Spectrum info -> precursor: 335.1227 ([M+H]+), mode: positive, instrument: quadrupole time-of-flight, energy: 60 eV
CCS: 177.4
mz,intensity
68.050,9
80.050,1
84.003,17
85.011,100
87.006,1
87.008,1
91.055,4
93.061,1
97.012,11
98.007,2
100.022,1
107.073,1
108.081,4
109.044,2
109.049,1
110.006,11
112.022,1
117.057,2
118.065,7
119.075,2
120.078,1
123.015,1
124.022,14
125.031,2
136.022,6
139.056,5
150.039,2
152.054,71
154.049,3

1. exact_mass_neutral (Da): 334.1151
2. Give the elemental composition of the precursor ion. C17H20FN2O2S+
3. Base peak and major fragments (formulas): 139.056 C8H8FO+; 118.065 C8H8N+; 110.006 C5H4NS+; 68.050 C4H6N+
4. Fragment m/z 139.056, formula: C8H8FO+
5. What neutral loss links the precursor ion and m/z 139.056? C9H12N2OS
6. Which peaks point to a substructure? 109.044 = fluorobenzyl
7. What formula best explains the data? C17H19FN2O2S
8. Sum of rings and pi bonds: 9
9. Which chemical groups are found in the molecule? ester, methoxy, secondary amine, benzene ring, thiazole, aryl fluoride
10. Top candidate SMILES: COC(=O)C(NC(C)c1csc(C2CC2)n1)c1ccc(F)cc1
